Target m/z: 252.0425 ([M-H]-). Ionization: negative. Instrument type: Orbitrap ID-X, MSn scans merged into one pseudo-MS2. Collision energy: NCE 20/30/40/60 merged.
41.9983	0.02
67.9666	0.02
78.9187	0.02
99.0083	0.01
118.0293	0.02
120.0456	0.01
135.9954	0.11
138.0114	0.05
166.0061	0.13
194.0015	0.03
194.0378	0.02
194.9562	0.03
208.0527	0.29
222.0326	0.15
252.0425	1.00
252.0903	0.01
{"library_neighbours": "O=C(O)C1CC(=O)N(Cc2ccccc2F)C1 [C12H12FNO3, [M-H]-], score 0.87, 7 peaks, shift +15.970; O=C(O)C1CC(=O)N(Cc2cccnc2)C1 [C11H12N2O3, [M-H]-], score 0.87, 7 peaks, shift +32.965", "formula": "C12H12ClNO3", "precursor_ion": "C12H11ClNO3-", "smiles": "C(c1ccc(Cl)cc1)N1CC(C(=O)O)CC1=O"}
